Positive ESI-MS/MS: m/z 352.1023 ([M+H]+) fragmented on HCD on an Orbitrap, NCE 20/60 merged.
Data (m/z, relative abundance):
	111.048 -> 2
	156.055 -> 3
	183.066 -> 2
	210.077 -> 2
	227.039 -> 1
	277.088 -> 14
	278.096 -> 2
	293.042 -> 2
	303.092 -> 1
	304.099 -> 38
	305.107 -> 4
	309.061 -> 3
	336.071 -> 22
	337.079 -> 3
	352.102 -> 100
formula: C18H14FN5S
smiles: CSc1nn(-c2ccccc2)c2ncnc(Nc3ccc(F)cc3)c12
